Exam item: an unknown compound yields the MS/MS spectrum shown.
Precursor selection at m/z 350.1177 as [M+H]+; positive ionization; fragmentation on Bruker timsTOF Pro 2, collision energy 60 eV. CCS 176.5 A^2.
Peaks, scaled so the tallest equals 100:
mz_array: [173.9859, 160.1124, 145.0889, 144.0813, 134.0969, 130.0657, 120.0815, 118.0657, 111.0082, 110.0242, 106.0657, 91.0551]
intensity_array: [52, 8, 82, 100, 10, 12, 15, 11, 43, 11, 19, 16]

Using [M+H]+, the arithmetic 350.1177 - 1.0073 gives 349.1104 Da for M.
At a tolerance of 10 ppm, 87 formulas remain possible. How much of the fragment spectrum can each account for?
C15H17FN5O2P +0.1 ppm, 100%
C16H17ClFN5O -0.4 ppm, 100%
C11H14F3N7O3 -1.7 ppm, 100%
C16H19N3O4S +2.3 ppm, 100%
Explained-intensity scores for C16H19N3O4S and C11H14F3N7O3 are indistinguishable; the molecular formula is C16H19N3O4S (+2.3 ppm, RDBE 9).
Top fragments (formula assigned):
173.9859 C5H4NO4S+, loss of C11H16N2
145.0889 C10H11N+, loss of C6H9N2O4S
144.0813 C10H10N+, loss of C6H10N2O4S
106.0657 C7H8N+, loss of C9H12N2O4S
91.0551 C7H7+, loss of C9H13N3O4S; benzyl/tropylium
Compound: c1(C(=O)N2Cc3ccccc3N(C)CC2C)ccc(S(N)(=O)=O)o1; Formula: C16H19N3O4S
